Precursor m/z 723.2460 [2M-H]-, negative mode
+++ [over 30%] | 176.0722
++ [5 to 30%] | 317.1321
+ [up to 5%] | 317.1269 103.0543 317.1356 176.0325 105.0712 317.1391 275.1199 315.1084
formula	C21H18N2O4
smiles	O=C(O)C1Cc2ccccc2CN1C(=O)Cc1coc(-c2ccccc2)n1
instrument	Bruker timsTOF Pro 2
collision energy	60 eV
ccs	261.8
